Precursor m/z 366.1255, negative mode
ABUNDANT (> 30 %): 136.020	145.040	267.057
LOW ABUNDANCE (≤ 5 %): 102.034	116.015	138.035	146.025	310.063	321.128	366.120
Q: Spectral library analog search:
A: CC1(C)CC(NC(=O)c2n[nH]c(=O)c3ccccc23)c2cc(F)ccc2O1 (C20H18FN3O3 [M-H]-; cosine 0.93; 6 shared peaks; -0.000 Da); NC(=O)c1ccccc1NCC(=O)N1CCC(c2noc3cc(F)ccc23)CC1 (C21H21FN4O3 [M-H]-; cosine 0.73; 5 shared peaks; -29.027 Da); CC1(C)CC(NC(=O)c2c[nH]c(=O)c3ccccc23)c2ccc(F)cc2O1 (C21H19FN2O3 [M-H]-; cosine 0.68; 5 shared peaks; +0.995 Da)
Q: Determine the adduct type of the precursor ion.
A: [M-H]-
Q: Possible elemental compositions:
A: C10H24F3N5O2S2 (+1.2 ppm), C20H18FN3O3 (-1.2 ppm), C16H14FN9O (+6.1 ppm); 89 CHNOPSFCl formulas within 10 ppm
Q: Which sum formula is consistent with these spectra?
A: C20H18FN3O3
Q: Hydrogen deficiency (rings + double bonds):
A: 13
Q: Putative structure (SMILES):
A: CC1(C)CC(NC(=O)c2n[nH]c(=O)c3ccccc23)c2ccc(F)cc2O1
Q: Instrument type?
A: Bruker timsTOF Pro 2
Q: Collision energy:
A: 40 eV
Q: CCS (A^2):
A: 194.9
